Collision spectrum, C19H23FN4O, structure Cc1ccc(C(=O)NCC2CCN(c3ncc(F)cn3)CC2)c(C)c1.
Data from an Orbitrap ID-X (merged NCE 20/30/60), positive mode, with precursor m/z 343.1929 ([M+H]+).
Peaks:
343.1925  12 <C19H24FN4O+>
133.0647  100 <C9H9O+>
123.0808  6
105.0701  25 <C8H9+>
79.0543  3 <C6H7+>
